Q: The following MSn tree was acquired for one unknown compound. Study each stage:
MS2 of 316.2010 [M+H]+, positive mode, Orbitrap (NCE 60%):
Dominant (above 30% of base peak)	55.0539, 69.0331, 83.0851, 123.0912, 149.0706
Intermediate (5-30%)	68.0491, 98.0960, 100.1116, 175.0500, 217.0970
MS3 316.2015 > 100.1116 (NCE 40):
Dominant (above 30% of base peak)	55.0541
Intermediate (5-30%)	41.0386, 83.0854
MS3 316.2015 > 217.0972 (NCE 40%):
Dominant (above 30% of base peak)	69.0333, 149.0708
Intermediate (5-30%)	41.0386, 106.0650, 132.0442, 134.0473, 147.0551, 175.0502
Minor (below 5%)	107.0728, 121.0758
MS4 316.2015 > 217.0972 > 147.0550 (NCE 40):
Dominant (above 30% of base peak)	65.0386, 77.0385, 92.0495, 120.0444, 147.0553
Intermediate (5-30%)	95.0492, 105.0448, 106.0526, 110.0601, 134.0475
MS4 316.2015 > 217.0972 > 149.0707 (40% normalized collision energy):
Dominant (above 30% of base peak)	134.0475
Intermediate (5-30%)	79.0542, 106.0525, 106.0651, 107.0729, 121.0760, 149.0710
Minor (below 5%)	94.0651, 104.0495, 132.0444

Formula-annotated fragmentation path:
C18H26N3O2+ -(C12H12N2O2)-> C6H14N+
C18H26N3O2+ -(C6H13N)-> C12H13N2O2+ -(C4H6O)-> C8H7N2O+
C18H26N3O2+ -(C6H13N)-> C12H13N2O2+ -(C4H4O)-> C8H9N2O+
Question: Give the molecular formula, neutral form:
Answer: C18H25N3O2
Question: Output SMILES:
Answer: Cc1ccc(NC(=O)NC2CCCCC2)cc1NC(=O)C1CC1
